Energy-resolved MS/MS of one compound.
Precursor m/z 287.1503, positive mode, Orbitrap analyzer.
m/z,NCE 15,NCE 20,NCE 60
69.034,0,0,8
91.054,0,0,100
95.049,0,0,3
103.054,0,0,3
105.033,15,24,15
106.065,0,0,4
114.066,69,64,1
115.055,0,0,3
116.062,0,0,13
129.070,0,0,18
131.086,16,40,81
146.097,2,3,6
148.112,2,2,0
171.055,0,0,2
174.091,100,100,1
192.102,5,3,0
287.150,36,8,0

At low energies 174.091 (C11H12NO+) dominates the spectrum; 91.054 (C7H7+) does so at high energies.
{"adduct": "[M+H]+", "fragments": "174.091 C11H12NO+, 131.086 C10H11+, 129.070 C10H9+, 116.062 C9H8+, 114.066 C4H8N3O+, 91.054 C7H7+", "formula": "C15H18N4O2", "smiles": "Cc1nc(CNC(=O)N2CCCC2c2ccccc2)no1"}
